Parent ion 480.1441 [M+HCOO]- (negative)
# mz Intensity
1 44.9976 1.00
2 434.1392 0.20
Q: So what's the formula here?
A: C23H22ClN5O2
Q: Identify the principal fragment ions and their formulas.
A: 434.1392 C23H21ClN5O2-
Q: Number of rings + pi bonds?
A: 15
Q: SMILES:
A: C1CC(C(=O)NCc2ccco2)CN(c2nccn3nc(-c4ccccc4Cl)cc23)C1
Q: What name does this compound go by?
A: 1-[2-(2-CHLOROPHENYL)PYRAZOLO[1,5-A]PYRAZIN-4-YL]-N-[(FURAN-2-YL)METHYL]PIPERIDINE-3-CARBOXAMIDE
Q: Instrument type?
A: Orbitrap ID-X
Q: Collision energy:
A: NCE 15%
